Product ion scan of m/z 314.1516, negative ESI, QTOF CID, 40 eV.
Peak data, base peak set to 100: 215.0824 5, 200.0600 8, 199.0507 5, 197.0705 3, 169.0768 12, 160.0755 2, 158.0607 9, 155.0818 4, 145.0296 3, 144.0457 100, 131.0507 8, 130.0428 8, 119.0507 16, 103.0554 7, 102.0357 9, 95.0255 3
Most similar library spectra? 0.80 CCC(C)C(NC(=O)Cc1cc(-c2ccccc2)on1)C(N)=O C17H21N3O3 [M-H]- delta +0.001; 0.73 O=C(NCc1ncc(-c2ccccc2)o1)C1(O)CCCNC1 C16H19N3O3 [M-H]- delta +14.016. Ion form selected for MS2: [M-H]-. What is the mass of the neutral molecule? 315.1583. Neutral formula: C17H21N3O3. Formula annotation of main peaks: 169.0768 C11H9N2-; 158.0607 C10H8NO-; 144.0457 C9H6NO-. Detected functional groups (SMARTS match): amide; benzene ring. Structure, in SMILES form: CC(C)CNC(=O)CNC(=O)Cc1cc(-c2ccccc2)on1. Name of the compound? N-(2-methylpropyl)-2-[2-(5-phenyl-1,2-oxazol-3-yl)acetamido]acetamide.
